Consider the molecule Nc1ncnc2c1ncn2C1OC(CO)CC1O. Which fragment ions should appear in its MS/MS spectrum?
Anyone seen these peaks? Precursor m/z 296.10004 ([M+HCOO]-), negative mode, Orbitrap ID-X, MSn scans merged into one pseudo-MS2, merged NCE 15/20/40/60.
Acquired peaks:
mz 44.99782 intens 100
mz 107.03624 intens 4
mz 134.04707 intens 28 "C5H4N5-"
mz 250.09337 intens 11 "C10H12N5O3-"
